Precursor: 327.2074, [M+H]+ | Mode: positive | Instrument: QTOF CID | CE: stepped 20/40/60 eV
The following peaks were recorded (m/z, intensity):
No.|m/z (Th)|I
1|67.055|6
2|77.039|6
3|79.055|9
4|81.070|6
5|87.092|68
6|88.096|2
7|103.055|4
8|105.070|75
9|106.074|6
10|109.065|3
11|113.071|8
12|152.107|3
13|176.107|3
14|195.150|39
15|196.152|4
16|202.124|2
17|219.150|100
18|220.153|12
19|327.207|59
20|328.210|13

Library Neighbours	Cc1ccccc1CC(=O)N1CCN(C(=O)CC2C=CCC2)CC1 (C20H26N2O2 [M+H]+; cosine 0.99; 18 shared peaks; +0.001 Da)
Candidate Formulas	C20H26N2O2 (+2.1 ppm), C19H31ClO2 (-3.5 ppm), C12H31ClN6S (-5.6 ppm); 27 CHNOPSFCl formulas within 10 ppm
Formula	C20H26N2O2
Fragments	219.150 C13H19N2O+; 105.070 C8H9+; 87.092 C4H11N2+
Groups	amide; benzene ring; piperazine
Smiles	Cc1ccc(CC(=O)N2CCN(C(=O)CC3C=CCC3)CC2)cc1
Name	2-(cyclopent-2-en-1-yl)-1-{4-[2-(4-methylphenyl)acetyl]piperazin-1-yl}ethan-1-one
